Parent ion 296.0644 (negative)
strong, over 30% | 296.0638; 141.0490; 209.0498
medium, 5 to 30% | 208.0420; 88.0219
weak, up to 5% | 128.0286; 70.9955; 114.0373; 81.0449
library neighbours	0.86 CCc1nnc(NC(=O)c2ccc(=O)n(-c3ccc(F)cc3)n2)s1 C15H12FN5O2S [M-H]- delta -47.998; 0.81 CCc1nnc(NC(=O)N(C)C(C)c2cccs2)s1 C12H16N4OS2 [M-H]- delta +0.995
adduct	[M-H]-
formula	C11H15N5OS2
fragments	141.0490 C6H9N2S-; 128.0286 C4H6N3S-
groups	urea, thiazole
smiles	O=C(Nc1nnc(CC)s1)N(C)Cc1scnc1C
name	3-(5-ethyl-1,3,4-thiadiazol-2-yl)-1-methyl-1-[(4-methyl-1,3-thiazol-5-yl)methyl]urea
instrument	Bruker timsTOF Pro 2
collision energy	20/40/60 eV combined
ccs	181.4
